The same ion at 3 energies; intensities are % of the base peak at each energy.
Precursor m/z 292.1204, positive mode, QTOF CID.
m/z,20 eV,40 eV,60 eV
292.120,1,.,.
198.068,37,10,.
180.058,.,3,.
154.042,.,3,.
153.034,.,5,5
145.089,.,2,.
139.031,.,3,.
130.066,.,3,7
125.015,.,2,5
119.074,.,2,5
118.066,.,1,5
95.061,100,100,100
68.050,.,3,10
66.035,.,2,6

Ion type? [M+H]+. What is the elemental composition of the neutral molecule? C15H18ClN3O. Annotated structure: C1(c2ccc(Cl)cc2)CN(Cc2c[nH]nc2C)CCO1.
